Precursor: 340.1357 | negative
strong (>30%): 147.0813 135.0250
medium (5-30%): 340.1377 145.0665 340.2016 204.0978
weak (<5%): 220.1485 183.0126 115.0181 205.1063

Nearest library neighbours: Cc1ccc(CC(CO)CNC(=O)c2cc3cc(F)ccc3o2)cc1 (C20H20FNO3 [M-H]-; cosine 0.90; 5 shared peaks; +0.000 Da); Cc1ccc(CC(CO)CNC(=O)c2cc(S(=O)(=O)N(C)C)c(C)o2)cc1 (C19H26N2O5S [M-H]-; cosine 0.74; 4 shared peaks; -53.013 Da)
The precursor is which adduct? [M-H]-
Which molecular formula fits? C20H20FNO3
Major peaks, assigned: 147.0813 C10H11O-, 135.0250 C8H4FO-
Proposed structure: Cc1ccc(CC(CO)CNC(=O)c2cc3cccc(F)c3o2)cc1
Instrument: Bruker timsTOF Pro 2
Collision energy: 20/40/60 eV combined
Collision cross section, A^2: 199.3
